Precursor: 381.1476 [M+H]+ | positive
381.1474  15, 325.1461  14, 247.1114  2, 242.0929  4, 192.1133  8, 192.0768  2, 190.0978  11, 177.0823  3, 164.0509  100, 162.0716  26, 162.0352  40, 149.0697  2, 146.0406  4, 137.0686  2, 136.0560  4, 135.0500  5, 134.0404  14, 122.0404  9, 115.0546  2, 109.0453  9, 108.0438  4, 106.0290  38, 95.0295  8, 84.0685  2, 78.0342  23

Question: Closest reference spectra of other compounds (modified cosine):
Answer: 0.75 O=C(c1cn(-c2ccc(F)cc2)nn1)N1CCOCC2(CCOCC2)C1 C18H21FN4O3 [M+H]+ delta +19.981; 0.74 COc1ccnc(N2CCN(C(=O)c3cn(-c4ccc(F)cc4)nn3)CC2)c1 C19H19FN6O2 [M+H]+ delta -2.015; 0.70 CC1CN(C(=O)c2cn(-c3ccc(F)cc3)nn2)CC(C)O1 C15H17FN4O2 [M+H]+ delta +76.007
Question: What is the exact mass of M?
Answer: 380.1397
Question: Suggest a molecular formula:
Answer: C19H17FN6O2
Question: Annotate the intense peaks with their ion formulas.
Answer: 190.0978 C10H12N3O+, 106.0290 C6H4NO+, 78.0342 C5H4N+
Question: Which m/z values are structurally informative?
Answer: 109.0453 = fluorobenzyl
Question: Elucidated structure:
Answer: O=C(c1cccnc1)N1CCN(C(=O)c2cn(-c3ccc(F)cc3)nn2)CC1
Question: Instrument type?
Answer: Bruker timsTOF Pro 2
Question: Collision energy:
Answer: stepped 20/40/60 eV
Question: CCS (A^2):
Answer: 193.7
